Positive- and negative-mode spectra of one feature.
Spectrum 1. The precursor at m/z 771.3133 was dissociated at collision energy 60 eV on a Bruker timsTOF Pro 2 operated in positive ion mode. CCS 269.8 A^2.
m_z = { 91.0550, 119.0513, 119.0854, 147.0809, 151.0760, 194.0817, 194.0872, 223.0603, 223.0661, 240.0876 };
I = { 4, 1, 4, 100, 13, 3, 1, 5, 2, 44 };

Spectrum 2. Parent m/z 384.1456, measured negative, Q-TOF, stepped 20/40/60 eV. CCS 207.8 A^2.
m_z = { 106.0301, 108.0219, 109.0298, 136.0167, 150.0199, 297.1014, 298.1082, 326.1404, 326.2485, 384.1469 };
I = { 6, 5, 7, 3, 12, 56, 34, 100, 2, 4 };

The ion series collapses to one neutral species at 385.1530 from 771.3133 as [2M+H]+, 385.1529 from 384.1456 as [M-H]-.
Question: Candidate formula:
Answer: C21H23NO6
Question: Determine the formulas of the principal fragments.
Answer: from the [2M+H]+ precursor, 240.0876 C11H14NO5+, 223.0603 C11H11O5+, 151.0760 C9H11O2+, 147.0809 C10H11O+, 91.0550 C7H7+
Question: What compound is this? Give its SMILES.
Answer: c12ccccc1OCCCC2NC(=O)c1ccc(OCC(=O)O)c(OCC)c1
